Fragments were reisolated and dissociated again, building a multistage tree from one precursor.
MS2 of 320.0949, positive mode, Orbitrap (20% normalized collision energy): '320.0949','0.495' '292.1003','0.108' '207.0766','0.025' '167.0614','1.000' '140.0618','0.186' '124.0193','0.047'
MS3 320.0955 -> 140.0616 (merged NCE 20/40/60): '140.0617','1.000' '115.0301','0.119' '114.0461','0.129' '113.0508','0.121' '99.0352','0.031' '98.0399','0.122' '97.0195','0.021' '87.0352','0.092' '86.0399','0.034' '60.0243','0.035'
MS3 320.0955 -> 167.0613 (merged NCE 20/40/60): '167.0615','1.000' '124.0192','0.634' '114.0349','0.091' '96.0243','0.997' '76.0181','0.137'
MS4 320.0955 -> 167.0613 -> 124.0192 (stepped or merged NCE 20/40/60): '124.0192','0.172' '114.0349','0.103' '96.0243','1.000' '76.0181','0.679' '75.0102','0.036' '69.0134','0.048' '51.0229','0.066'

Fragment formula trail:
C14H12F2N5O2+ -(C8H5FN2O2)-> C6H7FN3+
C14H12F2N5O2+ -(C6H4FN3O)-> C8H8FN2O+ -(C2H5N)-> C6H3FNO+
Question: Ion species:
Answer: [M+H]+
Question: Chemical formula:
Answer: C14H11F2N5O2
Question: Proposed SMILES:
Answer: n1cc(F)cc(C(=O)N2CCN(c3ncc(F)cn3)C(=O)C2)c1
